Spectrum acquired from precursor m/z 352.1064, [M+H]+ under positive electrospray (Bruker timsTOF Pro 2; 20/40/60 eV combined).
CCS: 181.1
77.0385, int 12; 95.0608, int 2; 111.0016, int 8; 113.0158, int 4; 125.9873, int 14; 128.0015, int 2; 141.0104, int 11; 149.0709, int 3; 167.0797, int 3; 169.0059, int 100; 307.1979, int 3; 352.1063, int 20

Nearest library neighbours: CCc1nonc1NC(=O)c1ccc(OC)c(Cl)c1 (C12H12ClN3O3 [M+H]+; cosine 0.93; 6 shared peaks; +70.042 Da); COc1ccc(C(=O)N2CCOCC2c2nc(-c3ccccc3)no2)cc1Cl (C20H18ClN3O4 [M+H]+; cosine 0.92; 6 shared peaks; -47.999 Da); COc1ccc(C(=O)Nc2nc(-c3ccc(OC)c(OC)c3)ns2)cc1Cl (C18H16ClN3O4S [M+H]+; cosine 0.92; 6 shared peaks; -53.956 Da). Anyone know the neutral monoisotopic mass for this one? 351.0986. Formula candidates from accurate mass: C16H18ClN3O4 (+1.5 ppm), C13H20F2N3O2PS (+2.7 ppm), C11H18FN5O5S (-6.1 ppm); 96 CHNOPSFCl formulas within 10 ppm. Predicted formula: C16H18ClN3O4. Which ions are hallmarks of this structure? 77.0385 = phenyl. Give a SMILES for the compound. COc1cc(C(=O)NC2COCC2Oc2cnn(C)c2)ccc1Cl. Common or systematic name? 4-chloro-3-methoxy-N-[(3S,4S)-4-[(1-methyl-1H-pyrazol-4-yl)oxy]oxolan-3-yl]benzamide.
